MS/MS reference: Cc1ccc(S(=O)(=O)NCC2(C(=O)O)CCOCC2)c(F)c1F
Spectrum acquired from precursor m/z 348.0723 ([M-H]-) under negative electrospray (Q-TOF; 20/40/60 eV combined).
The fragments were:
206.0099 100 / 348.0722 30 / 77.9654 16 /
186.0029 9 / 142.0472 6 / 127.0361 3
Collision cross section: 174.3
